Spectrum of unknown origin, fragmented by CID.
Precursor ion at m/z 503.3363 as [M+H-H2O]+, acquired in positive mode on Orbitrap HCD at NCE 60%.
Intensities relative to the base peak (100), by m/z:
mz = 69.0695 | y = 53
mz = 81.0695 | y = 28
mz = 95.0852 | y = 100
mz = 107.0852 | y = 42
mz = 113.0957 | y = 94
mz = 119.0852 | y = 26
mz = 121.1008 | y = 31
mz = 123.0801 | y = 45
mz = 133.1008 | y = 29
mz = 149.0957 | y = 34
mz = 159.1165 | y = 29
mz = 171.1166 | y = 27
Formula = C30H48O7
Name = Cucurbitacin IIb
Smiles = CC(C)(O)CCC(=O)C(C)(O)C1C(O)CC2(C)C3CC=C4C(CC(O)C(O)C4(C)C)C3(C)C(=O)CC12C
